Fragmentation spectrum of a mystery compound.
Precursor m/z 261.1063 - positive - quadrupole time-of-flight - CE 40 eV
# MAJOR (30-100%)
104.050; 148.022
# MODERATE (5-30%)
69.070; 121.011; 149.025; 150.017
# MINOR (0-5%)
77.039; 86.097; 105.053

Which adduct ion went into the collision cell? [M+H]+. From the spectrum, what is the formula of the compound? C14H16N2OS. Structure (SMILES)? N#Cc1cccc(SCC(=O)NCC2CCC2)c1.
